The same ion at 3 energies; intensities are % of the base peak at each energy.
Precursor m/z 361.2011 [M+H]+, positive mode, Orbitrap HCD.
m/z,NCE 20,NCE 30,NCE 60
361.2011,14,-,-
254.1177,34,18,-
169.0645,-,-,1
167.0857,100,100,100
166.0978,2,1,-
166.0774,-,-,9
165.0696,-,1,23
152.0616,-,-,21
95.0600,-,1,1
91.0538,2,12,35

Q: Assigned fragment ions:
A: 167.0857 C13H11+, 165.0696 C13H9+, 91.0538 C7H7+
Q: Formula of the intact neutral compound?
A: C22H24N4O
Q: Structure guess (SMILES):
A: O=C(NCCc1cnc[nH]1)C1CN(C(c2ccccc2)c2ccccc2)C1
